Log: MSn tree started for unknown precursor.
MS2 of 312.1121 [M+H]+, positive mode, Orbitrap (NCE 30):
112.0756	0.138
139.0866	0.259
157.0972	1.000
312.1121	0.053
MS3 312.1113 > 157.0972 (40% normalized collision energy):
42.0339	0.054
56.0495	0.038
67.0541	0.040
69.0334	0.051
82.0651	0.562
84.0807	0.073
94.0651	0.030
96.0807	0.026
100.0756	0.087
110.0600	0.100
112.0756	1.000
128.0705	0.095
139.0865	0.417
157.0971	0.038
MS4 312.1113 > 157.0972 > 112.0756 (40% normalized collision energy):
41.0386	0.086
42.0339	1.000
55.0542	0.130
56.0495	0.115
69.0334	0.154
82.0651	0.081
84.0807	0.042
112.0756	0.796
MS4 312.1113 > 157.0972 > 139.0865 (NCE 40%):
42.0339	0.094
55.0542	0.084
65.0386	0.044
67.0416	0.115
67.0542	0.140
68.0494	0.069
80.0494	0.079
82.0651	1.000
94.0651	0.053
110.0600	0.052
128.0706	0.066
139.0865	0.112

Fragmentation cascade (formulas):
C14H19ClN3O3+ -(C7H6ClNO)-> C7H13N2O2+ -(CH3NO)-> C6H10NO+
C14H19ClN3O3+ -(C7H6ClNO)-> C7H13N2O2+ -(H2O)-> C7H11N2O+
formula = C14H18ClN3O3
smiles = NC(=O)C1(O)CCCN(CC(=O)Nc2ccccc2Cl)C1
